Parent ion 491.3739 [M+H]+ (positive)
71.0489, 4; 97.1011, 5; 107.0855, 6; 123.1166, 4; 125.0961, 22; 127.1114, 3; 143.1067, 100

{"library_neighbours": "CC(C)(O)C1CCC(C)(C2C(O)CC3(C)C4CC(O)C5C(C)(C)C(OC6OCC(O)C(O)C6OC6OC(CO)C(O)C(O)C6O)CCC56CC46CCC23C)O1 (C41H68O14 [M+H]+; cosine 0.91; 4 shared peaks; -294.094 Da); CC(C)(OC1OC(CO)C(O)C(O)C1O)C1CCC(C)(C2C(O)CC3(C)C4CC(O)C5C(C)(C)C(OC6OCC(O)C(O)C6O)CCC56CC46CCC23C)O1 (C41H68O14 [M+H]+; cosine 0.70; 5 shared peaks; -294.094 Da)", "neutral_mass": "490.3658", "candidate_formulas": "C31H54S2 (-0.1 ppm), C26H46F4N4 (+1.6 ppm), C30H50O5 (+1.6 ppm), C21H47FN10S (-4.8 ppm), C30H51ClN2O (-4.8 ppm); 21 CHNOPSFCl formulas within 5 ppm", "formula": "C30H50O5", "precursor_ion": "C30H51O5+", "class": "Lipids and lipid-like molecules > Prenol lipids > Terpene glycosides", "np_class": "Terpenoids / Triterpenoids / Cycloartane triterpenoids", "name": "Cycloastragenol", "smiles": "CC(C)(O)C1CCC(C)(C2C(O)CC3(C)C4CC(O)C5C(C)(C)C(O)CCC56CC46CCC23C)O1", "reported_from": "Astragalus dissectus, Astragalus mongholicus, Astragalus membranaceus and 18 more", "instrument": "Orbitrap ID-X", "collision_energy": "NCE 20%"}
